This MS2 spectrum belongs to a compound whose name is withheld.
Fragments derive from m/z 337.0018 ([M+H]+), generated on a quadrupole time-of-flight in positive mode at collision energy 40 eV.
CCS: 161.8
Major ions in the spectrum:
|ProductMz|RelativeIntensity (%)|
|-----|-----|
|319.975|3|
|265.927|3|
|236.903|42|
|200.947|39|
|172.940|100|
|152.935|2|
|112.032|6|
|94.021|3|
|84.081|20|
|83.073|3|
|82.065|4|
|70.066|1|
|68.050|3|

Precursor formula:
C11H15BrFN2O2S+
Write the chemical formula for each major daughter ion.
236.903 C6H3BrFO2S+; 172.940 C6H3BrF+; 84.081 C5H10N+
Suggest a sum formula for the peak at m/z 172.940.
C6H3BrF+
Molecular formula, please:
C11H14BrFN2O2S
Moieties:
primary amine; sulfonamide; benzene ring; pyrrolidine; aryl fluoride; aryl bromide
What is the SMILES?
NCC1CCCN1S(=O)(=O)c1cc(F)ccc1Br
Can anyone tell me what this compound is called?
1-[1-(2-bromo-5-fluorobenzenesulfonyl)pyrrolidin-2-yl]methanamine
